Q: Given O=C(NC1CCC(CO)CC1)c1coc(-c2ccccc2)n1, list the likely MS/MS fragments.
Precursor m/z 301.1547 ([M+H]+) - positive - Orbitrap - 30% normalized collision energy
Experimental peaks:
190.0499 999 C10H8NO3+
189.0659 512 C10H9N2O2+
95.0852 332 C7H11+
67.0539 52 C5H7+
